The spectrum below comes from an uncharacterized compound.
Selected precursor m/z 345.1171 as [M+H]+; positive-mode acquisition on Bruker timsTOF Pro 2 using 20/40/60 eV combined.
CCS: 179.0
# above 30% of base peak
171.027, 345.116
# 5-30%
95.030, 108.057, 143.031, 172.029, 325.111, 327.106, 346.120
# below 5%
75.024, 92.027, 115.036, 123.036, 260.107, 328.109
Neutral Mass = 344.1085
Precursor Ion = C17H15F2N4O2+
Fragments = 327.106 C17H13F2N4O+, 325.111 C17H14FN4O2+, 171.027 C8H5F2O2+, 143.031 C7H5F2O+, 115.036 C6H5F2+
Neutral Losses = H2O (water) to 327.106; FH (hydrogen fluoride) to 325.111
Formula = C17H14F2N4O2
Rdbe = 12
Groups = amide, benzene ring
Smiles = Cn1cnnc1-c1ccccc1NC(=O)c1cccc(OC(F)F)c1
